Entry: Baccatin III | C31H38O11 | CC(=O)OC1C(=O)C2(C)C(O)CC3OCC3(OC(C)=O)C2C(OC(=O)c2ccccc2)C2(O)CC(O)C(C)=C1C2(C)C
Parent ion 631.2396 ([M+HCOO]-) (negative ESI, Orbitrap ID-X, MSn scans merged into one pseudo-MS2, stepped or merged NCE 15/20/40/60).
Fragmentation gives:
Mass	44.998	59.013	77.040	121.029	252.118	325.143	343.153	361.164	373.164	403.174	421.185	433.186	463.196	543.222	585.232	631.238
RelativeIntensity	10	2	5	100	5	3	6	3	2	2	9	6	5	12	11	22
ion	CHO2-	C2H3O2-	C6H5-	C7H5O2-	-	C20H21O4-	C20H23O5-	C20H25O6-	C21H25O6-	C22H27O7-	C22H29O8-	C23H29O8-	C24H31O9-	C29H35O10-	C31H37O11-	-
